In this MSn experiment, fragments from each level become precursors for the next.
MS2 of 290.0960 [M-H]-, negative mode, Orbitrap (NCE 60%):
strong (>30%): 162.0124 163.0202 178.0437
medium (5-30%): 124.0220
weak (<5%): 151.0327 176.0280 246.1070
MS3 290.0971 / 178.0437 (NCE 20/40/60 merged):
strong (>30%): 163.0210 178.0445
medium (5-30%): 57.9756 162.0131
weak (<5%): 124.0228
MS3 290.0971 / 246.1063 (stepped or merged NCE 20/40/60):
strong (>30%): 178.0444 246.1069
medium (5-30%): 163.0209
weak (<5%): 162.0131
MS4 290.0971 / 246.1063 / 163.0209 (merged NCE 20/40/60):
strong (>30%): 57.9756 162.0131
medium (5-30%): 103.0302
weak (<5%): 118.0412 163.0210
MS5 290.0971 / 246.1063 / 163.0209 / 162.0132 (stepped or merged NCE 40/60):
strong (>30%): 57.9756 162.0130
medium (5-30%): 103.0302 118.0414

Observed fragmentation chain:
C14H16N3O2S-, minus C6H8O2 gives C8H8N3S-
C14H16N3O2S-, minus CO2 gives C13H16N3S-, minus C6H11 gives C7H5N3S-, minus H gives C7H4N3S-
Q: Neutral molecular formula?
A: C14H17N3O2S
Q: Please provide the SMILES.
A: CCc1cc2c(N3CC(C)C(C(=O)O)C3)ncnc2s1
